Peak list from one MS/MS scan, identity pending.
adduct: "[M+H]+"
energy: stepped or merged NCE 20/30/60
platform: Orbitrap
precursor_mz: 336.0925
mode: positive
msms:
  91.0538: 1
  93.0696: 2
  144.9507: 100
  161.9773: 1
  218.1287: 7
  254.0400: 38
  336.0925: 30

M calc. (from [M+H]+): 336.0925 - 1.0073 = 335.0852 Da
Taking C16H18ClN3OS from the 39 candidates at 5 ppm (-2.1 ppm error, RDBE 9).
Reading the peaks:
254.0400 C12H13ClNOS+, loss of C4H6N2
218.1287 C12H16N3O+, loss of C4H3ClS
144.9507 C5H2ClOS+, loss of C11H17N3
Assign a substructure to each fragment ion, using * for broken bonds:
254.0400 *C1CC2CCC(C1)N2C(=O)c1ccc(Cl)s1
218.1287 *C(=O)N1C2CCC1CC(n1cc(C)cn1)C2
144.9507 *C(=O)c1ccc(Cl)s1
With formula C16H18ClN3OS, the structure that explains the spectrum is Cc1cnn(C2CC3CCC(C2)N3C(=O)c2ccc(Cl)s2)c1.
